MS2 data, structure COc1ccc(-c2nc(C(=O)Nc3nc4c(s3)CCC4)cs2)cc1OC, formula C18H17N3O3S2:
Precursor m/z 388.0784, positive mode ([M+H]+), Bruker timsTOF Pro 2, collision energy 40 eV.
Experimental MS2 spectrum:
big peaks (above 30% of base peak): m/z 169.0323, 176.0710, 220.0433, 248.0383
mid-size peaks (5-30%): m/z 222.0523, 250.0365, 370.0683
small peaks (below 5%): m/z 163.0629, 171.0289, 205.0200, 266.0487
